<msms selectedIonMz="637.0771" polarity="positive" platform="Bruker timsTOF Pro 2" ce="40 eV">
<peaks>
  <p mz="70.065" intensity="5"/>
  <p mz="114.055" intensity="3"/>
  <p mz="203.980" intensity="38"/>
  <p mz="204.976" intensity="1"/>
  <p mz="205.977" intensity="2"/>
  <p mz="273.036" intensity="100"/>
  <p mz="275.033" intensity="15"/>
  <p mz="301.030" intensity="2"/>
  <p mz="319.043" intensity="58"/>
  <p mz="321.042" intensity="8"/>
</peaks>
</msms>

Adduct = [2M+H]+
Formula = C11H14N2O5S2
Precursor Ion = C22H29N4O10S4+
Fragments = 273.036 C10H13N2O3S2+, 114.055 C5H8NO2+, 70.065 C4H8N+
Rdbe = 6
Smiles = C(=O)(c1cc(S(=O)(=O)NC)cs1)N1CCCC1C(=O)O
Name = (2R)-1-[4-(methylsulfamoyl)thiophene-2-carbonyl]pyrrolidine-2-carboxylic acid
